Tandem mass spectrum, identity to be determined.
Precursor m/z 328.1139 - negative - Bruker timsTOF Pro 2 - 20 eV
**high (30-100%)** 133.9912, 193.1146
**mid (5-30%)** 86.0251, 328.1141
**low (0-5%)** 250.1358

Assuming [M-H]-, what neutral mass results? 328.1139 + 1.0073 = 329.1212 Da.
Of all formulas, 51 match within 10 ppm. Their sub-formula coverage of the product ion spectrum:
C14H20FN3O3S +0.7 ppm, 100%
C15H24NO3PS -0.8 ppm, 100%
C9H23N5O4S2 +6.2 ppm, 100%
Both C14H20FN3O3S and C9H23N5O4S2 annotate the same product ions, yet the formula is C14H20FN3O3S (+0.7 ppm, RDBE 6).
Explained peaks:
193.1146 C11H14FN2-, loss of C3H5NO3S
133.9912 C3H4NO3S-, loss of C11H15FN2
For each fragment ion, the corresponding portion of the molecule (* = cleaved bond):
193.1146 *N1CCN(CCC)c2ccc(F)cc21
133.9912 *C(=O)CS(=O)(=O)NC
Taken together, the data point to CCCN1CCN(C(=O)CS(=O)(=O)NC)c2cc(F)ccc21 (C14H20FN3O3S).
